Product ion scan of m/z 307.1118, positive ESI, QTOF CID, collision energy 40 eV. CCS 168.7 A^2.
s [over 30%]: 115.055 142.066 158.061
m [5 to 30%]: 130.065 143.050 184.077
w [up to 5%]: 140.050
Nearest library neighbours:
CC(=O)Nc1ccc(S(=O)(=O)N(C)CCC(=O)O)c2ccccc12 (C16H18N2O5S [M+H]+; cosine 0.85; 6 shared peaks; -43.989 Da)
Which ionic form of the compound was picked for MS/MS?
[M+H]+
Candidate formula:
C15H18N2O3S
What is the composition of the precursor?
C15H19N2O3S+
SMILES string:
CCN(C)S(=O)(=O)c1ccc(NC(C)=O)c2ccccc12
